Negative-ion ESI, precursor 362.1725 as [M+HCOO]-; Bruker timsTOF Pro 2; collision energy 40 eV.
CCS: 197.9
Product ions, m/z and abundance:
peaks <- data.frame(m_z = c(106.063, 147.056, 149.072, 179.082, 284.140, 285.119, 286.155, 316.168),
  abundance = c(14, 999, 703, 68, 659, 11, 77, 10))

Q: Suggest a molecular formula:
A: C17H23N3O3
Q: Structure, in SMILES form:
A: CCc1noc(CC)c1CNC(=O)c1cccc(C(N)CO)c1
